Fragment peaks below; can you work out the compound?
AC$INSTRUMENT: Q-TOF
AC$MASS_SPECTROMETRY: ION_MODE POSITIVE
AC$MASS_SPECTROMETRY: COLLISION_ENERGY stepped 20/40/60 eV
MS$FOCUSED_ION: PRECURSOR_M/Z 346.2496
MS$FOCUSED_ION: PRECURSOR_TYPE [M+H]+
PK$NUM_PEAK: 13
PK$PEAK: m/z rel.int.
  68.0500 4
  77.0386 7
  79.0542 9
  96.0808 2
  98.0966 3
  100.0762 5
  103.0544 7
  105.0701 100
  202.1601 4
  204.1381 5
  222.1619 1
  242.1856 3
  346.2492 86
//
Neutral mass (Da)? 345.2416
Elemental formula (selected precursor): C20H32N3O2+
Top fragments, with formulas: 105.0701 C8H9+; 79.0542 C6H7+; 77.0386 C6H5+
What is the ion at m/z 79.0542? C6H7+
Lost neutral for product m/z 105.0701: C12H23N3O2
Anything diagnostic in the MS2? 77.0386 = phenyl
Assigned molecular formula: C20H31N3O2
From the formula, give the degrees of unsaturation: 7
Moieties: amide; methoxy; secondary amine; tertiary amine; benzene ring; piperidine; pyrrolidine
Suggested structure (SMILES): O(C)C1CNC(C(=O)NCC2CCN(Cc3ccc(C)cc3)CC2)C1
